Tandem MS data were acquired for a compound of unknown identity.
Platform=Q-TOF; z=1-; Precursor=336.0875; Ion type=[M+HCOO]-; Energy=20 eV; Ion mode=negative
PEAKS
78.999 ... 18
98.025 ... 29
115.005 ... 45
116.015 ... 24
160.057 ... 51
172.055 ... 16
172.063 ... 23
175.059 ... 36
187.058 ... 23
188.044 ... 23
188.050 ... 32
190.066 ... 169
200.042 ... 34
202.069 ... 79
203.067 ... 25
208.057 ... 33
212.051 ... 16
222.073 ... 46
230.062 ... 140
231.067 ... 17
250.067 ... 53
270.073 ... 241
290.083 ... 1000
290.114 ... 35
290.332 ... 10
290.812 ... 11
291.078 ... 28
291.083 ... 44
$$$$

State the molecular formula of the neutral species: C13H13F4NO2
Can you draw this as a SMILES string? O=C(COCC(F)(F)F)NC1CC1c1cccc(F)c1
Known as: N-[2-(3-fluorophenyl)cyclopropyl]-2-(2,2,2-trifluoroethoxy)acetamide
